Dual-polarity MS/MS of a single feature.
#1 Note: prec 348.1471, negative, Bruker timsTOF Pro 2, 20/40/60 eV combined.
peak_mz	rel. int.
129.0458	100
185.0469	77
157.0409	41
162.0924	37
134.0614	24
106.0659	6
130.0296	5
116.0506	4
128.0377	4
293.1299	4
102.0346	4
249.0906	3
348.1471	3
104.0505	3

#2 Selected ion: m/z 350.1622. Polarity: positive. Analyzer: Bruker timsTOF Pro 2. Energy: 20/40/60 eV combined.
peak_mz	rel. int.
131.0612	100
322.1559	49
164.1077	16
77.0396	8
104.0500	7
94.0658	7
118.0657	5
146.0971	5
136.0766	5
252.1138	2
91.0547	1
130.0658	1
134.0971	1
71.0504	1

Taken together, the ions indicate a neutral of 349.1544 from 348.1471 as [M-H]-, 349.1549 from 350.1622 as [M+H]+.
Molecular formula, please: C19H19N5O2. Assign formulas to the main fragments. from the [M+H]+ precursor, 164.1077 C10H14NO+, 118.0657 C8H8N+, 104.0500 C7H6N+, 94.0658 C6H8N+, 77.0396 C6H5+. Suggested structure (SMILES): C1OCCC1N(C(=O)Cc1ccc(-n2cnnn2)cc1)c1ccccc1.
